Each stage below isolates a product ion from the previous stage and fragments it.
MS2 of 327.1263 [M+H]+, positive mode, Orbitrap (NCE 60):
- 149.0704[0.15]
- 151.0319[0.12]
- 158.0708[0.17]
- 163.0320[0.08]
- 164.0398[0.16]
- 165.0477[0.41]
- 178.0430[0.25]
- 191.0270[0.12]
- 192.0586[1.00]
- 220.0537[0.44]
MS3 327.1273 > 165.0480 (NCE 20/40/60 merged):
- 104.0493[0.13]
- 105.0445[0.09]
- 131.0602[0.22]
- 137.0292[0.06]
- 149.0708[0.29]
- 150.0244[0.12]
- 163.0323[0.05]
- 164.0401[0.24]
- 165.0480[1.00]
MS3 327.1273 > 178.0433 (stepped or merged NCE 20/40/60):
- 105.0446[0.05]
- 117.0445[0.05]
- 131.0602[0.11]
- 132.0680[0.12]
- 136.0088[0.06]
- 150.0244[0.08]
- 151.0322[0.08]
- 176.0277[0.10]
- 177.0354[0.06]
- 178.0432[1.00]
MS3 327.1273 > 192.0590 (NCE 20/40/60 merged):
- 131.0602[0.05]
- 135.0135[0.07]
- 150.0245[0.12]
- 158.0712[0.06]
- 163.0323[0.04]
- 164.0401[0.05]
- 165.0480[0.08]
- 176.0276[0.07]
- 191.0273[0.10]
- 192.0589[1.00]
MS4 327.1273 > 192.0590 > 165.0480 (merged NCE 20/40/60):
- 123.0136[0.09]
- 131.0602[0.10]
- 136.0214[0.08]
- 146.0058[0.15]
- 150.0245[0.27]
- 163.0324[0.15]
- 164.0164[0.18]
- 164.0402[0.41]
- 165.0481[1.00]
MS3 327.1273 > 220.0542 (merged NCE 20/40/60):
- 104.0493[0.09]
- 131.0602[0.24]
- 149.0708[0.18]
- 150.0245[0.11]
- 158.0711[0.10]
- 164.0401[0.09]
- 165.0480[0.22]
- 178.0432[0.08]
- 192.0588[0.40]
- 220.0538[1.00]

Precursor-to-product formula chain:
C17H19N4OS+ -(C9H11NO)-> C8H8N3S+
C17H19N4OS+ -(C8H9NO)-> C9H10N3S+ -(CHN)-> C8H9N2S+
C17H19N4OS+ -(C7H9N)-> C10H10N3OS+
- Which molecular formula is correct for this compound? C17H18N4OS
- Write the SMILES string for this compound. CN(C)c1ccnc2sc(C(=O)NCc3ccccc3)c(N)c12
- What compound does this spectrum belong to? 3-amino-N-benzyl-4-(dimethylamino)thieno[2,3-b]pyridine-2-carboxamide
